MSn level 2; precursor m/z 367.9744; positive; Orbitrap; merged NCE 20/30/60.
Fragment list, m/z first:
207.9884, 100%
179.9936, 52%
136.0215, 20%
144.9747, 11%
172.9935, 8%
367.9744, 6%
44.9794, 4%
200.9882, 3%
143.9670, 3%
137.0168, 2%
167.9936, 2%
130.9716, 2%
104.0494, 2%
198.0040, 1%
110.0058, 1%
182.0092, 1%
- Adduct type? [M+H]+
- Neutral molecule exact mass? 366.9675
- Formula, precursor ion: C14H11ClN3OS3+
- Which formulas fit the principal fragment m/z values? 207.9884 C9H6NOS2+, 179.9936 C8H6NS2+, 172.9935 C6H6ClN2S+, 136.0215 C7H6NS+, 44.9794 CHS+
- What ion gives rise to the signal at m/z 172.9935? C6H6ClN2S+
- To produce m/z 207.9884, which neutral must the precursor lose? C5H5ClN2S
- Empirical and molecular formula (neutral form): C14H10ClN3OS3
- rdbe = 11
- Functional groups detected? amide; thioether; benzene ring; thiophene; thiazole; aryl chloride
- Enter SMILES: O=C(CSc1nc2ccccc2s1)NN=Cc1ccc(Cl)s1
- Identify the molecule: 2-(1,3-benzothiazol-2-ylsulfanyl)-N'-[(E)-(5-chlorothiophen-2-yl)methylidene]acetohydrazide
